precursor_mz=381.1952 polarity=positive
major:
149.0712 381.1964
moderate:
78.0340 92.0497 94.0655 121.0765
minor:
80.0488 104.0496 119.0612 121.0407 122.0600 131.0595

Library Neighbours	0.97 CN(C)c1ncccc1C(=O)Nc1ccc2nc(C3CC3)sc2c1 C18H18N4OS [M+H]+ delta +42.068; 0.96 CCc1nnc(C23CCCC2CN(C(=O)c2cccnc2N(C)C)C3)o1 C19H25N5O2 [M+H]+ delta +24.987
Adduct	[M+H]+
Candidate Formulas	C18H28N4O3S (-0.8 ppm), C19H21FN8 (+1.6 ppm), C13H26ClFN8O2 (+7.4 ppm), C10H24F4N8O3 (-7.4 ppm); 68 CHNOPSFCl formulas within 10 ppm
Formula	C18H28N4O3S
Smiles	N(C)(C)c1ncccc1C(=O)N1CCCC(S(=O)(=O)NC2CCCC2)C1
Instrument	Bruker timsTOF Pro 2
Collision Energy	stepped 20/40/60 eV
Ccs	187.7
